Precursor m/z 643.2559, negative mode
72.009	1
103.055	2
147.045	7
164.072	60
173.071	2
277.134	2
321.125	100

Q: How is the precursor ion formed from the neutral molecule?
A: [2M-H]-
Q: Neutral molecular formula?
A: C19H18N2O3
Q: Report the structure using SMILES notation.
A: O=C(Cc1c[nH]c2ccccc12)NC(Cc1ccccc1)C(=O)O
Q: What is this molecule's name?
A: indole-3-acetyl-phenylalanine
Q: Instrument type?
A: Bruker timsTOF Pro 2
Q: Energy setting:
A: 20/40/60 eV combined
Q: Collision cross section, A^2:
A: 237.7
